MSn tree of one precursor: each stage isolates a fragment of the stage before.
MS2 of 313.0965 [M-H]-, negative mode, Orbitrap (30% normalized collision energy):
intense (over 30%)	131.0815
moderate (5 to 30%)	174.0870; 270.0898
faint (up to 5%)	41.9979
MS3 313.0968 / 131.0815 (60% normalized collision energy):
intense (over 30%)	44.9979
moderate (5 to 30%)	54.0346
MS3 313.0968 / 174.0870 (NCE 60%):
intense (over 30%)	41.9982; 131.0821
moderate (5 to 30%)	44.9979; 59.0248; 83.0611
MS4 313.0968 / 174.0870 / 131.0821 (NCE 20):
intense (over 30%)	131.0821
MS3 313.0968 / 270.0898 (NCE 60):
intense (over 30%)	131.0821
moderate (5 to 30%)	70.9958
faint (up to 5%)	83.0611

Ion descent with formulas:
C12H17N4O4S-, minus CHNO gives C11H16N3O3S-
1. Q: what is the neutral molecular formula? C12H18N4O4S
2. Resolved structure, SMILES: Cc1nc(CC(=O)NC(CCCNC(N)=O)C(=O)O)cs1
